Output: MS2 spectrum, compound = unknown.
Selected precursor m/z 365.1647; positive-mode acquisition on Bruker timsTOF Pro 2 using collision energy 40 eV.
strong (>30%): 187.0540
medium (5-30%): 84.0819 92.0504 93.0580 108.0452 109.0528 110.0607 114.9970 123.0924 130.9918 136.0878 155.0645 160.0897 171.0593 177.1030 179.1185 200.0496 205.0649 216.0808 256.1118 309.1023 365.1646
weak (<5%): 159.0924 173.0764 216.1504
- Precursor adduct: [M+H]+
- What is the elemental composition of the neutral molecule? C17H24N4O3S
- Structure, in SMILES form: CC(C)Cn1cnc(S(=O)(=O)N2CCC(OCc3ccncc3)C2)c1
- What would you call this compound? 4-{[(1-{[1-(2-methylpropyl)-1H-imidazol-4-yl]sulfonyl}pyrrolidin-3-yl)oxy]methyl}pyridine
